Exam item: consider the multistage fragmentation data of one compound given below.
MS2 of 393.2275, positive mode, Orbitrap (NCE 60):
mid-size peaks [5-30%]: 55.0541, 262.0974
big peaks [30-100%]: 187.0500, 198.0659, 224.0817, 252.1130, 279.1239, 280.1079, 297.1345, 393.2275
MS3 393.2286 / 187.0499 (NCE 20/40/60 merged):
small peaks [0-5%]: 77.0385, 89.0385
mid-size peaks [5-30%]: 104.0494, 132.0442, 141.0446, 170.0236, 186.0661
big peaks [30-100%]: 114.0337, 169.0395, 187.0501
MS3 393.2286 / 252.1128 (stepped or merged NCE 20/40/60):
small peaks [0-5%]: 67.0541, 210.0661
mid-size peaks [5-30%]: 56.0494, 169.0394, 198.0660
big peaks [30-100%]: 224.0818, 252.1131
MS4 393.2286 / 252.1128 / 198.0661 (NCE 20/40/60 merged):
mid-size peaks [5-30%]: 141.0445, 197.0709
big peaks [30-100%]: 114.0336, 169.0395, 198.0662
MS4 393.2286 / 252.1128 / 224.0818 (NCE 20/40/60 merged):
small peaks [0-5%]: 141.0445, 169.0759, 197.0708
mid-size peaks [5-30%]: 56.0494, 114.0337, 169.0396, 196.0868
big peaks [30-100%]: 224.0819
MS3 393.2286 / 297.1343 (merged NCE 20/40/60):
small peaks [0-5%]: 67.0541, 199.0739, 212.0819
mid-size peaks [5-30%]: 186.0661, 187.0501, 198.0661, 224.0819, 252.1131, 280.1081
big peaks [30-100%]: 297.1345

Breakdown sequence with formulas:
C23H29N4O2+, minus C8H15NO gives C15H14N3O+, minus C4H6 gives C11H8N3O+
C23H29N4O2+, minus C8H15NO gives C15H14N3O+, minus C2H4 gives C13H10N3O+
C23H29N4O2+, minus C7H12 gives C16H17N4O2+
1. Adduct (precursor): [M+H]+
2. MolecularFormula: C23H28N4O2
3. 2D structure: N(C(=O)C1CCCN(c2ncnc3c2oc2ccccc23)C1)C1CCCCCC1
